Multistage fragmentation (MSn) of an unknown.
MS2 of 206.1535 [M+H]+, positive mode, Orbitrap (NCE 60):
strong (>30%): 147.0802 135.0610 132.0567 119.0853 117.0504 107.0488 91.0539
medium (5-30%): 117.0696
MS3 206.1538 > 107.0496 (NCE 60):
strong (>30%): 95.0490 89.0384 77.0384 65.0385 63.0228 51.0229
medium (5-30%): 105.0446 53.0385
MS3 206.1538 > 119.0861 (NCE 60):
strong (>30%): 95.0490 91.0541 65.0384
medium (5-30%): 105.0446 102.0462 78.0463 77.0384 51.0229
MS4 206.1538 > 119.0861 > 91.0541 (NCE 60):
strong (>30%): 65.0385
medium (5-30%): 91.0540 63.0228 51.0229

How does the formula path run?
C13H20NO+ -(C6H13N)-> C7H7O+
C13H20NO+ -(C4H9NO)-> C9H11+ -(C2H4)-> C7H7+
- MolecularFormula: C13H19NO
- Structure, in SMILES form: C1Cc2c(O)cccc2CC1NCCC
